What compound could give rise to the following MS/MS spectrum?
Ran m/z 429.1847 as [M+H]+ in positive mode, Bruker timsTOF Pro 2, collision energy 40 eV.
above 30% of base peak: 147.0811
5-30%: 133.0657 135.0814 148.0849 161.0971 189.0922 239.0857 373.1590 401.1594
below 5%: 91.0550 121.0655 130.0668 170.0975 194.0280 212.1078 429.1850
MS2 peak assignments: 189.0922 C12H13O2+, 161.0971 C11H13O+, 147.0811 C10H11O+, 135.0814 C9H11O+, 133.0657 C9H9O+. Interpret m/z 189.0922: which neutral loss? C11H16N2O2S. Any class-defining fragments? 91.0550 = benzyl/tropylium. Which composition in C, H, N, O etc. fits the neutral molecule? C23H28N2O4S. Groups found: amide, methoxy, sulfonamide, benzene ring. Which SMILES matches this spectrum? c1cc(C2(C(=O)N3CCc4c(cccc4S(=O)(=O)N(C)C)C3)CCC2)ccc1OC.
